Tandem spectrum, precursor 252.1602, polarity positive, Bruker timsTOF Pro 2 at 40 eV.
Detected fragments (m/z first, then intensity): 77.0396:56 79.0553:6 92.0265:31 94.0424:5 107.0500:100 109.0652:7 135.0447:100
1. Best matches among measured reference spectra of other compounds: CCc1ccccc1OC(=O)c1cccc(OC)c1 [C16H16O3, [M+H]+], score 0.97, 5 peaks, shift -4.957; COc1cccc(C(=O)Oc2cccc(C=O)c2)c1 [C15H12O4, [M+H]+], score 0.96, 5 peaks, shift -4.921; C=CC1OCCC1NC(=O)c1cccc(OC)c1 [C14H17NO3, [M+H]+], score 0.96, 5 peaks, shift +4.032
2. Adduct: [M+H]+
3. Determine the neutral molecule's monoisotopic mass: 251.1521
4. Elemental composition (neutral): C14H21NO3
5. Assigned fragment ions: 135.0447 C8H7O2+; 109.0652 C7H9O+; 107.0500 C7H7O+; 92.0265 C6H4O+; 77.0396 C6H5+
6. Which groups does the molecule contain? amide; alcohol; methoxy; benzene ring
7. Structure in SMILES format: COc1cccc(C(=O)NC(CO)CC(C)C)c1
